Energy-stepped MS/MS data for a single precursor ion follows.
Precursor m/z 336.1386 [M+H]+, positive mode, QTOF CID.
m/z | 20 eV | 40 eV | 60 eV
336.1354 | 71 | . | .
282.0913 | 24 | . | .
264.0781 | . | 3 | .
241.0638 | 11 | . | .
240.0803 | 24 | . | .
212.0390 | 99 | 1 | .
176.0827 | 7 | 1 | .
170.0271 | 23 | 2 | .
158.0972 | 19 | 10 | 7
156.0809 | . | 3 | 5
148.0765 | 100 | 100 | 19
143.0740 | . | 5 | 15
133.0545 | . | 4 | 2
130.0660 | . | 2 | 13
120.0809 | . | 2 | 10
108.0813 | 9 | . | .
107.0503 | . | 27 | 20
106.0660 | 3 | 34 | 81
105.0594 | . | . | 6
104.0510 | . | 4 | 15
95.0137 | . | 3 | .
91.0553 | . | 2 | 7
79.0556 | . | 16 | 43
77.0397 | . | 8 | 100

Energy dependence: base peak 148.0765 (C9H10NO+) at low CE -> 77.0397 (C6H5+) at high CE.
FRAGMENTS	282.0913 C12H16N3O3S+, 241.0638 C10H13N2O3S+, 240.0803 C10H14N3O2S+, 212.0390 C9H10NO3S+, 170.0271 C7H8NO2S+, 148.0765 C9H10NO+, 130.0660 C9H8N+, 106.0660 C7H8N+
FORMULA	C16H21N3O3S
SMILES	CC(=O)Nc1cc(S(=O)(=O)N(CCC#N)CC2CC2)ccc1C
